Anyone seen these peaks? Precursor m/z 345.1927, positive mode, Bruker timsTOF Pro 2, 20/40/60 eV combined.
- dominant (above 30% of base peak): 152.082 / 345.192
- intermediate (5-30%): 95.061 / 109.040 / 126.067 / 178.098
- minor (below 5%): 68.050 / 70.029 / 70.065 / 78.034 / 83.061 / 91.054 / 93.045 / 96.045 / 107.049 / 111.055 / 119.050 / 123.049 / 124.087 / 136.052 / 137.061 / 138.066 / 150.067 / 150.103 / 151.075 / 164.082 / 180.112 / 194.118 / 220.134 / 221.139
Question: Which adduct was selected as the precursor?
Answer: [M+H]+
Question: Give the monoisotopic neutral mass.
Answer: 344.1848
Question: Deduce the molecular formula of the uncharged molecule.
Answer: C18H24N4O3
Question: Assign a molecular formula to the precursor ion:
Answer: C18H25N4O3+
Question: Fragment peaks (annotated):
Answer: 178.098 C9H12N3O+, 152.082 C7H10N3O+, 126.067 C5H8N3O+, 109.040 C5H5N2O+, 95.061 C5H7N2+
Question: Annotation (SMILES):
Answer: COc1ccc(OCCN2CCN(c3nccc(OC)n3)CC2)cc1
